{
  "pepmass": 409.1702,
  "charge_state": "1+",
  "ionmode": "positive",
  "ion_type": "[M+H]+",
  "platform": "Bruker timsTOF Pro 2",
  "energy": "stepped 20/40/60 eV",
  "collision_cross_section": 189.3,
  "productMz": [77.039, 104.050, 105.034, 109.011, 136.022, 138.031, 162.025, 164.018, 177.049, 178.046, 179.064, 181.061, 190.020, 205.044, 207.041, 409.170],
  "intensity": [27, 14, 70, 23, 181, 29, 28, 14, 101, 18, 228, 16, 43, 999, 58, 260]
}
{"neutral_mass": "408.1620", "precursor_ion": "C22H25N4O2S+", "fragments": "205.044 C10H9N2OS+; 179.064 C9H11N2S+; 177.049 C9H9N2S+", "formula": "C22H24N4O2S", "rdbe": "13", "smiles": "Cc1nc(-c2cc(C(=O)NC3CCN(C(=O)c4ccccc4)CC3)n(C)c2)cs1"}
